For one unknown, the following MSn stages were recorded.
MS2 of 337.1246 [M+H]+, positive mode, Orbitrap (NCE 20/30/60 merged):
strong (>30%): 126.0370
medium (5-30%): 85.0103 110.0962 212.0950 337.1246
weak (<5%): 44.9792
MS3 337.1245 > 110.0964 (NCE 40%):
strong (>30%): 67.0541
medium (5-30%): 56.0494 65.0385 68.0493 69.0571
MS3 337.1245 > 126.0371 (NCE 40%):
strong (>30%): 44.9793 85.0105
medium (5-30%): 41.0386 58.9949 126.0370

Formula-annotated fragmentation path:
C16H22ClN4S+ -(C9H10ClN3S)-> C7H12N+
C16H22ClN4S+ -(C10H14ClN3)-> C6H8NS+
FORMULA	C16H21ClN4S
SMILES	Cc1nc(C)c(CN2C3CCC2CC(n2cc(Cl)cn2)C3)s1
